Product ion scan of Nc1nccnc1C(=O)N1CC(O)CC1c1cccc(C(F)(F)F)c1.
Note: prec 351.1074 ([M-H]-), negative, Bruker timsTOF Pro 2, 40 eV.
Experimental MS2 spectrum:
LARGE (30-100%): 94.0412. MEDIUM (5-30%): 107.0234	138.0321	138.0344	151.0629	161.0452	169.0519	179.0584	186.0639	210.0529	211.0589	229.0581	291.0522	333.0933.
